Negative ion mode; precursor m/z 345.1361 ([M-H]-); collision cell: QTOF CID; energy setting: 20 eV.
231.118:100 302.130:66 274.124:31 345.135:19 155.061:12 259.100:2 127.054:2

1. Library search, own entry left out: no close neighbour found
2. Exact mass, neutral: 346.1430
3. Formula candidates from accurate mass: C20H18N4O2 (+1.2 ppm), C13H24F2O8 (-1.6 ppm), C17H24F2O3S (+5.6 ppm), C15H16F2N8 (-9.3 ppm); 71 CHNOPSFCl formulas within 10 ppm
4. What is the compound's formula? C20H18N4O2
5. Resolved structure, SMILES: CC(NC(=O)c1cnnc(-c2ccccc2)c1)(C(N)=O)c1ccccc1
